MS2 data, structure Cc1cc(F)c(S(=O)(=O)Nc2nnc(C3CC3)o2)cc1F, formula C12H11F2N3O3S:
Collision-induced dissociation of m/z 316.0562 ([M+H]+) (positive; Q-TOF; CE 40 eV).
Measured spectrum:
+++ [> 30 %]: 127.036 [C7H5F2+]	143.031. ++ [5–30 %]: 107.030 [C7H4F+]	115.036 [C6H5F2+]	155.042	190.998 [C7H5F2O2S+]. + [≤ 5 %]: 95.030 [C6H4F+]	101.020	125.041	125.059.
